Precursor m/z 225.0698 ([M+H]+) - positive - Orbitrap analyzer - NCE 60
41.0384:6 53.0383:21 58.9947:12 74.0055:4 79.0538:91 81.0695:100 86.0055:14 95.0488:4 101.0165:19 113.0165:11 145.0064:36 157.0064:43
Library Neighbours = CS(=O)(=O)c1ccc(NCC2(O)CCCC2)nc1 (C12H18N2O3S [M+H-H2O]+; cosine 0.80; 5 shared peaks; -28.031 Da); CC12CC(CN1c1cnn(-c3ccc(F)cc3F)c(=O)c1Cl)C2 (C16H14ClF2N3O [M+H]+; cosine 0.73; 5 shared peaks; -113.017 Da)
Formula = C10H12N2O2S
Fragments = 157.0064 C5H5N2O2S+; 145.0064 C4H5N2O2S+; 113.0165 C4H5N2S+; 101.0165 C3H5N2S+; 86.0055 C3H4NS+; 81.0695 C6H9+; 79.0538 C6H7+; 53.0383 C4H5+
Smiles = O=C(O)c1cnc(N2CC3CCC2C3)s1
